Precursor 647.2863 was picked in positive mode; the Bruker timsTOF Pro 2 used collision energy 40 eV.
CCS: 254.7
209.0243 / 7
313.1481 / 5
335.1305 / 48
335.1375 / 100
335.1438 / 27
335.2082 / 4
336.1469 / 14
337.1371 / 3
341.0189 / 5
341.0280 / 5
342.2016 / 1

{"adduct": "[2M+Na]+", "neutral_mass": "312.1474", "formula": "C18H20N2O3", "precursor_ion": "C36H40N4NaO6+", "fragments": "335.1375 C18H20N2NaO3+", "smiles": "c1(C(=O)N2CCc3ccc(OCC)cc3C2)c[nH]c(C)cc1=O"}
